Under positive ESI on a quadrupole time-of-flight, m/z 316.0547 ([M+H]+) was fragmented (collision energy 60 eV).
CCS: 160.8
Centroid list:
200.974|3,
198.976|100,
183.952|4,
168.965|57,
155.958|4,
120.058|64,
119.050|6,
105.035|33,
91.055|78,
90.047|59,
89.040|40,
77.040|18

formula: C13H18BrNO3
smiles: CCC(CO)NC(=O)Cc1cc(OC)ccc1Br
